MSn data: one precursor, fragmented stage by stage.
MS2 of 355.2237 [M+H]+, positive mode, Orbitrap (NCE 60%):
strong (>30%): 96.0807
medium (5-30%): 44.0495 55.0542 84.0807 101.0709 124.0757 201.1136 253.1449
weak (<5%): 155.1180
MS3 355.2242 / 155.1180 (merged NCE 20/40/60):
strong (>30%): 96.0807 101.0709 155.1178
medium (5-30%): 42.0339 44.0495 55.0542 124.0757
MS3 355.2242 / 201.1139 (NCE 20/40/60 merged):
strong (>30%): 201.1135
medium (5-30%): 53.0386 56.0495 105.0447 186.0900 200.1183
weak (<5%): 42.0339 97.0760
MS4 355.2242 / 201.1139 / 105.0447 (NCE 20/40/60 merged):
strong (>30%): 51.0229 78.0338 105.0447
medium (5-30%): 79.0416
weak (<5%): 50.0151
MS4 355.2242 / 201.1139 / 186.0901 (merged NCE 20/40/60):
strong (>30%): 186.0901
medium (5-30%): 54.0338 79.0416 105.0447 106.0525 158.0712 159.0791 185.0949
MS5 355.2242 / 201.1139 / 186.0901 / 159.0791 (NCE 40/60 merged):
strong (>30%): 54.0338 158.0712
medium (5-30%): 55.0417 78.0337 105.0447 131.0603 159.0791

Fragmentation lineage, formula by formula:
C19H27N6O+, minus C11H12N4 gives C8H15N2O+
C19H27N6O+, minus C8H14N2O gives C11H13N4+, minus C5H8N2 gives C6H5N2+
C19H27N6O+, minus C8H14N2O gives C11H13N4+, minus CH3 gives C10H10N4+, minus CHN gives C9H9N3+
{"formula": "C19H26N6O", "smiles": "C(=O)(CN1CCC(Nc2cc(CC)nc(-c3ccncc3)n2)CC1)NC"}
